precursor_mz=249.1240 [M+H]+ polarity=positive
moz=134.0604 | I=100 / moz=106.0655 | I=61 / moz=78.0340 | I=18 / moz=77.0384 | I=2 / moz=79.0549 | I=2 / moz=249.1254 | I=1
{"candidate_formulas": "C13H16N2O3 (+2.5 ppm), C11H18F2N2S (+3.4 ppm), C11H21O4P (-4.1 ppm); 11 CHNOPSFCl formulas within 10 ppm", "formula": "C13H16N2O3", "fragments": "134.0604 C8H8NO+, 106.0655 C7H8N+, 78.0340 C5H4N+", "smiles": "O=C(O)C1CCCN1C(=O)CCc1ccccn1", "instrument": "Bruker timsTOF Pro 2", "collision_energy": "stepped 20/40/60 eV", "ccs": "152.4"}
